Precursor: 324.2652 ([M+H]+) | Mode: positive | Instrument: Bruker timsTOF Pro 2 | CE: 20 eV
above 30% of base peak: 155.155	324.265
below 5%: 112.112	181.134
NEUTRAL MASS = 323.2573
CANDIDATE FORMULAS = C11H33N9S (-0.1 ppm), C15H34FN3O3 (-1.5 ppm), C18H33N3O2 (+2.0 ppm), C13H31F2N7 (-9.2 ppm), C16H32F3N3 (+9.6 ppm); 7 CHNOPSFCl formulas within 10 ppm
FORMULA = C18H33N3O2
FRAGMENTS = 181.134 C10H17N2O+, 155.155 C9H19N2+
NAME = N-[2-(3-ethoxycyclobutyl)ethyl]-8-methyl-1,8-diazaspiro[4.5]decane-1-carboxamide
SMILES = CCOC1CC(CCNC(=O)N2CCCC23CCN(C)CC3)C1
